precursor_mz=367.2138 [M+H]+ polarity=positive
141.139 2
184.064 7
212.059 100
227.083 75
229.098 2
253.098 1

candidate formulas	C21H26N4O2 (+2.6 ppm), C13H30N6O4S (+4.4 ppm), C18H27F5N2 (-8.0 ppm), C14H31FN6S2 (+8.1 ppm), C17H22N10 (+9.9 ppm); 41 CHNOPSFCl formulas within 10 ppm
formula	C21H26N4O2
fragments	227.083 C13H11N2O2+; 212.059 C12H8N2O2+; 184.064 C11H8N2O+
groups	amide; methoxy; tertiary amine; aniline nitrogen; benzene ring; pyridine
smiles	COc1ccccc1Nc1ncccc1C(=O)N1CCCN(C2CC2)CC1
instrument	Bruker timsTOF Pro 2
collision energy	40 eV
ccs	187.0
